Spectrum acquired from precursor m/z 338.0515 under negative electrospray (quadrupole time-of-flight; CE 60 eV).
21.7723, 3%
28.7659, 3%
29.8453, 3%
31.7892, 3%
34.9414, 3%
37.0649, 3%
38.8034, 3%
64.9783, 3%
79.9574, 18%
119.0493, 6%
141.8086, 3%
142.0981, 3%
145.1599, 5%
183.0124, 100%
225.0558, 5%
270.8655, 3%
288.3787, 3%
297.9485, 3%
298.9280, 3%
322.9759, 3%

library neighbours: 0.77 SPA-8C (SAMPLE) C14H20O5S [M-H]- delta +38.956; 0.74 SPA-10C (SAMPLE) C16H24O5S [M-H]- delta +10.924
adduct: [M-H]-
formula: C15H17NO4S2
precursor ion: C15H16NO4S2-
fragments: 79.9574 O3S-
smiles: Cc1ccccc1C(C)N(C)S(=O)(=O)c1csc(C(=O)O)c1
